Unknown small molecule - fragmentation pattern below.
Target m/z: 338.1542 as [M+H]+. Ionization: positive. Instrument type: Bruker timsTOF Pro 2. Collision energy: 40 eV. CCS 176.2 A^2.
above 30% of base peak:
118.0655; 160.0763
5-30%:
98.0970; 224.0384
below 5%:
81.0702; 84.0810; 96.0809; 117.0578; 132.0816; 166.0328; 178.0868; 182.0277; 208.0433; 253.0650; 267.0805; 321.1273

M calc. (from [M+H]+): 338.1542 - 1.0073 = 337.1469 Da
Taking C16H23N3O3S from the 47 candidates at 10 ppm (+2.7 ppm error, RDBE 7).
With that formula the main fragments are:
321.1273 C16H21N2O3S+, loss of ammonia (H3N)
224.0384 C10H10NO3S+, loss of C6H14N2
160.0763 C10H10NO+, loss of C6H14N2O2S
118.0655 C8H8N+, loss of C8H16N2O3S
98.0970 C6H12N+, loss of C10H12N2O3S
96.0809 C6H10N+, loss of C10H14N2O3S
Fragment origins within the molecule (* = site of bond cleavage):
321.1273 *CC1CCCCN1S(=O)(=O)c1ccc2c(c1)N(C(C)=O)CC2
224.0384 *S(=O)(=O)c1ccc2c(c1)N(C(C)=O)CC2
160.0763 *c1ccc2c(c1)N(C(C)=O)CC2
118.0655 *c1ccc2c(c1)N(*)CC2
The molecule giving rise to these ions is CC(=O)N1CCc2ccc(S(=O)(=O)N3CCCCC3CN)cc21 (C16H23N3O3S).
